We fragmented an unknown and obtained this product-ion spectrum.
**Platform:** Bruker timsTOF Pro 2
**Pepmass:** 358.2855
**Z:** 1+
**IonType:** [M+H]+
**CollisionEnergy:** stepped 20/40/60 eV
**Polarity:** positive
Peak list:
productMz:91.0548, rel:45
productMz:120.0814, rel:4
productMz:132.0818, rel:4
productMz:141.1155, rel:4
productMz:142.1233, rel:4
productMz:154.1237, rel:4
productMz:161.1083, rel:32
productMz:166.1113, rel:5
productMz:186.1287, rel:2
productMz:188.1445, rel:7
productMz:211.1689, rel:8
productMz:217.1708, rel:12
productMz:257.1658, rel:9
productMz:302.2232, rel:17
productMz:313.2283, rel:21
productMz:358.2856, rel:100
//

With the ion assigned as [M+H]+, the free molecule has mass 358.2855 - 1.0073 = 357.2782.
Note: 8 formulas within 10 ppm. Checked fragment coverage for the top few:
C22H35N3O +0.6 ppm, 100%
C12H33F2N9O +1.7 ppm, 35%
C17H35F4N3 +4.2 ppm, 31%
C15H32FN9 +4.9 ppm, 58%
m/z 166.1113 is explained by C22H35N3O as C9H14N2O+; no subformula of C15H32FN9 matches it.
Result: C22H35N3O explains the most MS/MS signal at +0.6 ppm, RDBE 7.
Candidate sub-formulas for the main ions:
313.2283 C20H29N2O+, loss of dimethylamine or ethylamine (C2H7N)
302.2232 C18H28N3O+, loss of C4H8
257.1658 C16H21N2O+, loss of C6H15N
217.1708 C14H21N2+, loss of C8H15NO
211.1689 C11H21N3O+, loss of C11H15
188.1445 C13H18N+, loss of C9H18N2O
166.1113 C9H14N2O+, loss of C13H22N
161.1083 C10H13N2+, loss of C12H23NO
91.0548 C7H7+, loss of C15H29N3O; benzyl/tropylium
Fragment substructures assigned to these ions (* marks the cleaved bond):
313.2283 *C(=O)C1(CNC2CN(Cc3ccccc3)C(C)(C)C2)CCCC1
217.1708 *CNC1CN(Cc2ccccc2)C(C)(C)C1
188.1445 *C1CN(Cc2ccccc2)C(C)(C)C1
91.0548 *Cc1ccccc1
It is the C22H35N3O compound drawn as CN(C)C(=O)C1(CNC2CN(Cc3ccccc3)C(C)(C)C2)CCCC1.
